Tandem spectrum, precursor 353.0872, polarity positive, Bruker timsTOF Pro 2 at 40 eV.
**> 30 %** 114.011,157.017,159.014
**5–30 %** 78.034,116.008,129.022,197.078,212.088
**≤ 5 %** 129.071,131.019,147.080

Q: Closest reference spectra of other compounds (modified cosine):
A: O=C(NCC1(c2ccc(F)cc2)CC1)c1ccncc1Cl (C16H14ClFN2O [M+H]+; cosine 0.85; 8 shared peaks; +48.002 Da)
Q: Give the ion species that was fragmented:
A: [M+H]+
Q: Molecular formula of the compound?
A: C17H15ClF2N2O2
Q: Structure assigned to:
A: 3-chloro-N-[6-(difluoromethoxy)-1,2,3,4-tetrahydronaphthalen-1-yl]pyridine-4-carboxamide
Q: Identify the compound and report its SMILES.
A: O=C(NC1CCCc2cc(OC(F)F)ccc21)c1ccncc1Cl
